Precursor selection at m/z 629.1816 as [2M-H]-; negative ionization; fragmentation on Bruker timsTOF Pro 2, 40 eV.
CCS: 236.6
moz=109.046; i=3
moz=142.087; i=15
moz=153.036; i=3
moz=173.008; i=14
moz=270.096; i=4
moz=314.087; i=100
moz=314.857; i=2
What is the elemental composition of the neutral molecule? C14H18FNO4S
Which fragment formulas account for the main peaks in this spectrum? 314.087 C14H17FNO4S-, 173.008 C7H6FO2S-, 142.087 C7H12NO2-, 109.046 C7H6F-
List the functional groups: carboxylic acid; sulfonamide; benzene ring; piperidine; aryl fluoride
What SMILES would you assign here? CC1CCCN(S(=O)(=O)Cc2cccc(F)c2)C1C(=O)O
